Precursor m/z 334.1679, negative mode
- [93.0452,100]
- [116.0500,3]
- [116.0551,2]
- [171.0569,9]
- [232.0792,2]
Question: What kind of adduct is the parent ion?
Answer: [M-H]-
Question: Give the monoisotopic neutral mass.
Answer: 335.1746
Question: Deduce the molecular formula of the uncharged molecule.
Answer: C19H21N5O
Question: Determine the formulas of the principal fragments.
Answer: 93.0452 C5H5N2-
Question: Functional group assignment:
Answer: amide, benzene ring, pyrazole
Question: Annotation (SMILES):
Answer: CCCc1c(NC(=O)c2ccnnc2C)cnn1-c1ccccc1C
Question: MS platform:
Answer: Bruker timsTOF Pro 2
Question: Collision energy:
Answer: 60 eV
Question: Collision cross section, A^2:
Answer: 195.4
